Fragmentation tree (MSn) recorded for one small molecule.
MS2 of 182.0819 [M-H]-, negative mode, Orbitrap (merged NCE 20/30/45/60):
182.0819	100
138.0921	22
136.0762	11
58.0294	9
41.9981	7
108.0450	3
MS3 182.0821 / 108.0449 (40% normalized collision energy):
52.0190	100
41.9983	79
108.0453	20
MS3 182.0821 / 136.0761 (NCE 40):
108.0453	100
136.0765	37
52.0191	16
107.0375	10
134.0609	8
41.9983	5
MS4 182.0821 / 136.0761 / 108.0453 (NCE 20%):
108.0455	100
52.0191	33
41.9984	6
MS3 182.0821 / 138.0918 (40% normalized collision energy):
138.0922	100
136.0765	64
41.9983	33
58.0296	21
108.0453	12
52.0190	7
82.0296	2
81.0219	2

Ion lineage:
C9H12NO3-, minus C3H6O2 gives C6H6NO-
C9H12NO3-, minus CH2O2 gives C8H10NO-, minus C2H4 gives C6H6NO-
C9H12NO3-, minus CO2 gives C8H12NO-
1. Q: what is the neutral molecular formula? C9H13NO3
2. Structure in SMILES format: O=C1CC2CCC(C(=O)O)CC2N1
